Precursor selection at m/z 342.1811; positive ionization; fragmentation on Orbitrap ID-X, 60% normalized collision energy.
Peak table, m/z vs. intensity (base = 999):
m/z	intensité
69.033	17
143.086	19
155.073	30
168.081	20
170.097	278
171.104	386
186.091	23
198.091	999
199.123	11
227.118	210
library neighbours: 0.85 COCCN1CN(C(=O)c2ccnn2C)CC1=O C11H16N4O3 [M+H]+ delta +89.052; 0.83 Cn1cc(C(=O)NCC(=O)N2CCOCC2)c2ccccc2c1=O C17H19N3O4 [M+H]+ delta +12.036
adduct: [M+H]+
neutral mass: 341.1739
formula: C19H23N3O3
fragments: 227.118 C14H15N2O+, 198.091 C13H12NO+, 171.104 C12H13N+, 170.097 C12H12N+
groups: amide, benzene ring, pyridine, morpholine
smiles: CCc1nc2ccccc2c(C(=O)NCC(=O)N2CCOCC2)c1C
